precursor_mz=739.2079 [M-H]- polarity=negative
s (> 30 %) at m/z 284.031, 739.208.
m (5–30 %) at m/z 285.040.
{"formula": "C33H40O19", "precursor_ion": "C33H39O19-", "fragments": "285.040 C15H9O6-; 284.031 C15H8O6-", "np_class": "Shikimates and Phenylpropanoids > Flavonoids > Flavonols", "groups": "phenol; alcohol; glycoside; benzene ring", "name": "Clitorin", "smiles": "OC1C(OC2C(Oc3c(-c4ccc(O)cc4)oc4cc(O)cc(O)c4c3=O)OC(COC3OC(C)C(O)C(O)C3O)C(O)C2O)OC(C)C(O)C1O", "reported_from": "Lysimachia nummularia, Lysimachia fortunei, among others", "instrument": "Orbitrap ID-X", "collision_energy": "NCE 20"}
